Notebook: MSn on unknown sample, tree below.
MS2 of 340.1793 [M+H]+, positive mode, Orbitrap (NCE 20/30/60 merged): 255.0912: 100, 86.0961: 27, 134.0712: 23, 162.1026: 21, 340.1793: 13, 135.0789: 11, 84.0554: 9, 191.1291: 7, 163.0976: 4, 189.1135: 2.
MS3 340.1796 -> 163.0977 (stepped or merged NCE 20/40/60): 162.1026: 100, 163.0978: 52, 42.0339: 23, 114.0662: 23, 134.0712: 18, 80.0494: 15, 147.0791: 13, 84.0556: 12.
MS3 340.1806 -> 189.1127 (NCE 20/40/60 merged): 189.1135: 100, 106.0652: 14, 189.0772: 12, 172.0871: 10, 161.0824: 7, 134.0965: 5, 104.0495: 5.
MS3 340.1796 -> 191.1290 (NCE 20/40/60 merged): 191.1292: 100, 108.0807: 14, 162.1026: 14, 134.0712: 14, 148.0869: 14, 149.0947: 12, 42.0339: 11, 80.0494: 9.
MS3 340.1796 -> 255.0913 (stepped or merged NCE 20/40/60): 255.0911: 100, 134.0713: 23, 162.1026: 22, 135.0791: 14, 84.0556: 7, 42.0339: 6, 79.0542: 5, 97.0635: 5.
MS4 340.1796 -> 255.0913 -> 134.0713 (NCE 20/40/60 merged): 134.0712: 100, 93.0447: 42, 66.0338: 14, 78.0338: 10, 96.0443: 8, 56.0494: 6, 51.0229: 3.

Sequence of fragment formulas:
C15H26N5O2S+ -(C7H15NO2S)-> C8H11N4+
C15H26N5O2S+ -(C5H13NO2S)-> C10H13N4+
C15H26N5O2S+ -(C5H11NO2S)-> C10H15N4+
C15H26N5O2S+ -(C5H11N)-> C10H15N4O2S+ -(C3H7NO2S)-> C7H8N3+
Neutral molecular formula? C15H25N5O2S
SMILES: c1(C)nc(C2CN(S(=O)(=O)N3CCCCC3)CC2C2CC2)n[nH]1
